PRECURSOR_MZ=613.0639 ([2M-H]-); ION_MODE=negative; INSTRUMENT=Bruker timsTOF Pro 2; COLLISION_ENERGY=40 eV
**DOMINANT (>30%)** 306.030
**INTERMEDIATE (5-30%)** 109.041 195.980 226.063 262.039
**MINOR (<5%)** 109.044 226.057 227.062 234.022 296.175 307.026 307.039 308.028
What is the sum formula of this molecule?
C13H10ClN3O4
State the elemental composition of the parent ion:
C26H19Cl2N6O8-
Which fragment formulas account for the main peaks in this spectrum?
262.039 C12H9ClN3O2-; 109.041 C5H5N2O-
What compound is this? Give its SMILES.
Cn1nc(C(=O)Nc2cc(Cl)cc(C(=O)O)c2)ccc1=O
Title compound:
3-chloro-5-(1-methyl-6-oxo-1,6-dihydropyridazine-3-amido)benzoic acid
